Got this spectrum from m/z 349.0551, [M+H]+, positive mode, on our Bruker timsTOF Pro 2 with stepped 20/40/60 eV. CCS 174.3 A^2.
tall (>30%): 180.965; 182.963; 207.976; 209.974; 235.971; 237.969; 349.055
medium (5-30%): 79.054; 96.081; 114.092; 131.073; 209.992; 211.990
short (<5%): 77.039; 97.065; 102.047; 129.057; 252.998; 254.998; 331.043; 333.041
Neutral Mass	348.0473
Precursor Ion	C16H18BrN2O2+
Fragments	235.971 C10H7BrNO+; 207.976 C9H7BrN+; 96.081 C6H10N+
Diagnostic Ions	77.039 = phenyl
Formula	C16H17BrN2O2
Rdbe	9
Groups	amide, benzene ring, indole, aryl bromide
Smiles	Cc1ccc(Br)c2[nH]c(C(=O)NC3CC4CCC3O4)cc12
